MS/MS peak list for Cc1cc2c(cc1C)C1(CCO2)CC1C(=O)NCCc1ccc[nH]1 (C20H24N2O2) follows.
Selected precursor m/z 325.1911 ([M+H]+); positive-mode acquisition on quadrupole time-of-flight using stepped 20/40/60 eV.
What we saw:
strong (>30%): 94.0657 [C6H8N+] 200.0843 [C13H12O2+] 215.1078 [C14H15O2+]
medium (5-30%): 159.0811 [C11H11O+] 172.0893 [C12H12O+] 185.0608 [C12H9O2+] 187.1129 [C13H15O+] 232.1345 [C14H18NO2+] 325.1923 [C20H25N2O2+]
weak (<5%): 129.0707 [C10H9+] 157.0658 [C11H9O+] 182.0735 [C13H10O+]
CCS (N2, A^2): 170.8
